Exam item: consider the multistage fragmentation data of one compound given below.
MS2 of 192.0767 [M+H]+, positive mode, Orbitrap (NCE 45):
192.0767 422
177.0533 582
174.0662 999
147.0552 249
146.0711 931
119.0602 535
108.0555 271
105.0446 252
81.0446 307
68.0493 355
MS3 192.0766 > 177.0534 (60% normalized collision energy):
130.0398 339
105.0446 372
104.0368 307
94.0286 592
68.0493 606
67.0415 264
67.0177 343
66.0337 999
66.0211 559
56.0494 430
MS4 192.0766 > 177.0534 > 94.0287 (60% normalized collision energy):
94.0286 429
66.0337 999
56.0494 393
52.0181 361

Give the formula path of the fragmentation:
C9H10N3O2+ -(CH3)-> C8H7N3O2+
formula: C9H9N3O2
smiles: Cc1cc2ncc(C(=O)O)c(C)n2n1
